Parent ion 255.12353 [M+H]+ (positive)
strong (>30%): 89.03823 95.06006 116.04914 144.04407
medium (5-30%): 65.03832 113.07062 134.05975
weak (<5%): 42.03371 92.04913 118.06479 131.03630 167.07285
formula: C14H14N4O
smiles: Cc1cc(CNC(=O)c2cc3ccccc3[nH]2)n[nH]1
instrument: Orbitrap ID-X
collision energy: 60% (normalized)
